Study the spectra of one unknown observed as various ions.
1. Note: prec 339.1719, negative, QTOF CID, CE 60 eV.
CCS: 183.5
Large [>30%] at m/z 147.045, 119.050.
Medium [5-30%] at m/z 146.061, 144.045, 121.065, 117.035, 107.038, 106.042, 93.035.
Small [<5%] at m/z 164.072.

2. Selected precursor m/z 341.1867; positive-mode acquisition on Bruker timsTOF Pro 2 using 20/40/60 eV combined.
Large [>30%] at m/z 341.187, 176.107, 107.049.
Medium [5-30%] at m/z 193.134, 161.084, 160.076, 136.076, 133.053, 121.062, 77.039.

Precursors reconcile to 340.1792 from 339.1719 as [M-H]-, 340.1794 from 341.1867 as [M+H]+.
formula	C20H24N2O3
fragments	from the [M+H]+ precursor, 193.134 C11H17N2O+; 176.107 C11H14NO+; 161.084 C10H11NO+; 133.053 C8H7NO+; 107.049 C7H7O+
smiles	COc1ccccc1N1CCC(NC(=O)CCc2ccccc2O)C1
